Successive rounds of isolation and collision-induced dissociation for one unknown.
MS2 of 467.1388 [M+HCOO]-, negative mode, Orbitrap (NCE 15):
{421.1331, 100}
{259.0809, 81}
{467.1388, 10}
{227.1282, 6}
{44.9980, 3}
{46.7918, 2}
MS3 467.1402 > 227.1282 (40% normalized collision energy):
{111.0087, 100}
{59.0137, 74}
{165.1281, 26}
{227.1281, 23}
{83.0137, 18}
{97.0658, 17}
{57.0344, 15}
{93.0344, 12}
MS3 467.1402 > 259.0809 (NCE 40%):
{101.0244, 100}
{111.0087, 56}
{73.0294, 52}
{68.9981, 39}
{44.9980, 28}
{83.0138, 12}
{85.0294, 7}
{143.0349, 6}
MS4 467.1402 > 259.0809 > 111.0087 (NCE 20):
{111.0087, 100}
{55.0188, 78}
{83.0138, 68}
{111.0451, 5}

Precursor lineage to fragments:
C18H27O14- -(C7H12O7)-> C11H15O7- -(C6H12O4)-> C5H3O3-
FORMULA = C17H26O12
SMILES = COC(=O)C1=COC(OC2OC(CO)C(O)C(O)C2O)C2C1C(O)C(O)C2(C)O
NAME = Lamalbid
MAIN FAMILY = Lamiaceae
